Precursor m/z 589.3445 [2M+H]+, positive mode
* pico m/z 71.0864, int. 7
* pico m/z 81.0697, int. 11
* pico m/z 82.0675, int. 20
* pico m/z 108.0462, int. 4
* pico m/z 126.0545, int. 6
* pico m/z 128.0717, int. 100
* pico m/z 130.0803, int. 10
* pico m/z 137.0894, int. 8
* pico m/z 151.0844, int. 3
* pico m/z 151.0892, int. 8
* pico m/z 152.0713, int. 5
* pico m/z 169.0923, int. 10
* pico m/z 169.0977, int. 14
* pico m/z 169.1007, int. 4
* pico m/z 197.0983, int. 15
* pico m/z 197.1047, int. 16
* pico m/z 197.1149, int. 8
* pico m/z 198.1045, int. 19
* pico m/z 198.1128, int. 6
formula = C14H22N4O3
smiles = CC(C)CCC(=O)NC1CC(C(=O)O)CC1n1ccnn1
instrument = Bruker timsTOF Pro 2
collision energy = 60 eV
ccs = 239.4
